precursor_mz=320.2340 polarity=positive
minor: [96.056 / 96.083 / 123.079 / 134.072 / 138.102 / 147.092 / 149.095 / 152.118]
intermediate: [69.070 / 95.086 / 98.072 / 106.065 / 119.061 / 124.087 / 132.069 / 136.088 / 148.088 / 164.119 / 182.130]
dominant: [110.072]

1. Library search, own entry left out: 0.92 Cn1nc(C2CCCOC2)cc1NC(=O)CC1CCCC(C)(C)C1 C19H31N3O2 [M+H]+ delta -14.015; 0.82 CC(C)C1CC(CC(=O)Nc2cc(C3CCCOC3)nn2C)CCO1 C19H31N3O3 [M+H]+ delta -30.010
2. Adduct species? [M+H]+
3. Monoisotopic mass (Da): 319.2260
4. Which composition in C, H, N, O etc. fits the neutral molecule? C18H29N3O2
5. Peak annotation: 182.130 C9H16N3O+, 164.119 C9H14N3+, 110.072 C5H8N3+, 98.072 C4H8N3+, 95.086 C7H11+
6. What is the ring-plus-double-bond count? 6
7. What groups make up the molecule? amide; pyrazole
8. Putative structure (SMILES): O=C(CC1CCCC(C)C1)Nc1cc(C2CCCOC2)nn1C
9. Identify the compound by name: N-[1-methyl-3-(oxan-3-yl)-1H-pyrazol-5-yl]-2-(3-methylcyclohexyl)acetamide
10. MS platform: Bruker timsTOF Pro 2
11. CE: 60 eV
12. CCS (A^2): 188.7
